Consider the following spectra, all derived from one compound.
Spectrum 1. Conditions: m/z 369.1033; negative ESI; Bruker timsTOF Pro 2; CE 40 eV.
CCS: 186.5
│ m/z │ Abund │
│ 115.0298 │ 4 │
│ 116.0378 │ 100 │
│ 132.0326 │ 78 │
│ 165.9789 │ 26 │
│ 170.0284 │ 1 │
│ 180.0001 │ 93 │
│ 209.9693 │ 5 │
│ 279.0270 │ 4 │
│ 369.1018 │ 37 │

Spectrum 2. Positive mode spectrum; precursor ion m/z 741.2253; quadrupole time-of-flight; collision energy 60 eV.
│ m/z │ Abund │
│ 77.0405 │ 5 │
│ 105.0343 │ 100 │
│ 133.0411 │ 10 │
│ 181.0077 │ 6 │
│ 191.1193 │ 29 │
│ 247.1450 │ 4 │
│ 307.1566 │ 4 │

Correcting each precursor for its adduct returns 370.1106 from 369.1033 as [M-H]-, 370.1090 from 741.2253 as [2M+H]+.
- What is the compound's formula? C18H18N4O3S
- Annotated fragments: from the [M-H]- precursor, 180.0001 C7H4N2O2S-, 116.0378 C7H4N2-, 115.0298 C7H3N2-
- Report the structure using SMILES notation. C1CN(S(=O)(=O)c2c[nH]c3ncccc23)CCN1C(=O)c1ccccc1
